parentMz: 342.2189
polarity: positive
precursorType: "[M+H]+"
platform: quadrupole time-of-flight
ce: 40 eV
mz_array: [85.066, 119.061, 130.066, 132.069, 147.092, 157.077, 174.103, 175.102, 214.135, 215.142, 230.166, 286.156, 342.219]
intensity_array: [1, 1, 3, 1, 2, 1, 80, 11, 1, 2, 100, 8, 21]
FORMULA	C20H27N3O2
SMILES	Cc1c(C(C)(C)C)nn(-c2ccccc2)c1NC(=O)C1CCOCC1
